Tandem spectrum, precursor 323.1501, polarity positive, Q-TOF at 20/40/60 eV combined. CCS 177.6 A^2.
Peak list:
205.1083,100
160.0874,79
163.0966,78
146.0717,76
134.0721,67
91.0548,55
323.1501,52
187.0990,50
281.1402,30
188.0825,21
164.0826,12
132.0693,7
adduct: [M+H]+
formula: C18H18N4O2
smiles: CC(=O)Nc1cccc(NCc2noc(Cc3ccccc3)n2)c1
